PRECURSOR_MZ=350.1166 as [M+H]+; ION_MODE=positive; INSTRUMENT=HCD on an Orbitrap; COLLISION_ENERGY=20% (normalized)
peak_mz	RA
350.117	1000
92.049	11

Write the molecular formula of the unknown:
C19H16ClN5
Composition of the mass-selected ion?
C19H17ClN5+
Deduced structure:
Cc1cc(NCc2cccnc2)n2ncc(-c3ccc(Cl)cc3)c2n1
